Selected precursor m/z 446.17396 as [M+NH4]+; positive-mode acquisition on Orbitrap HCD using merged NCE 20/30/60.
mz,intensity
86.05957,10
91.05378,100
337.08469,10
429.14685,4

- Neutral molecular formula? C22H24N2O5S
- Assigned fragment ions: 429.14685 C22H25N2O5S+; 337.08469 C15H17N2O5S+; 91.05378 C7H7+; 86.05957 C4H8NO+
- Canonical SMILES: CCN1C(C(=O)N2CCOCC2)=C(OCc2ccccc2)c2ccccc2S1(=O)=O
